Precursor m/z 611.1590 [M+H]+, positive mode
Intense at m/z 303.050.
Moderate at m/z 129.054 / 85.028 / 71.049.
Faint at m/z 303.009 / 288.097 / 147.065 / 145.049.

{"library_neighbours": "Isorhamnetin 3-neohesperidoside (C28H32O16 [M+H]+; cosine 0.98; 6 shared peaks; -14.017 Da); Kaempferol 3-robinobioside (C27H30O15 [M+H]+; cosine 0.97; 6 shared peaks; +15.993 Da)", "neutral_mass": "610.1534", "formula": "C27H30O16", "fragments": "303.050 C15H11O7+; 129.054 C6H9O3+; 85.028 C4H5O2+", "class": "Flavonoids / Flavonoid glycosides", "np_class": "Shikimates and Phenylpropanoids / Flavonoids", "groups": "phenol; alcohol; glycoside; benzene ring", "name": "RUTIN", "smiles": "CC1OC(OCC2OC(Oc3c(-c4ccc(O)c(O)c4)oc4cc(O)cc(O)c4c3=O)C(O)C(O)C2O)C(O)C(O)C1O", "reported_from": "Hypericum perforatum, Styphnolobium japonicum, Vitis vinifera, Ginkgo biloba, among others", "instrument": "Orbitrap ID-X", "collision_energy": "NCE 20%"}
